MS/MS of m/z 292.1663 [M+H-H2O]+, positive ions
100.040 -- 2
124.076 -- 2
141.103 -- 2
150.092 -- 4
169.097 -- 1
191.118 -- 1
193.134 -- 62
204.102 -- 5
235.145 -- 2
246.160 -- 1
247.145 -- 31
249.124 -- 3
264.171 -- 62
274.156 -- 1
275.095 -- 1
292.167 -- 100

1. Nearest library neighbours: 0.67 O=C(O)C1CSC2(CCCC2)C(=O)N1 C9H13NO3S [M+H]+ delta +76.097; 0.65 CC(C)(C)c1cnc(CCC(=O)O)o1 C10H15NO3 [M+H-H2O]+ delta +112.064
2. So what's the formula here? C15H23N3O4
3. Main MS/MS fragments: 264.171 C14H22N3O2+, 247.145 C14H19N2O2+
4. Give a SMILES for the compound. CC1Cc2c(C(=O)NC3(CO)CCOCC3)n[nH]c2C(C)O1
5. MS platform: Bruker timsTOF Pro 2
6. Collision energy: 20 eV
7. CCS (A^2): 164.4
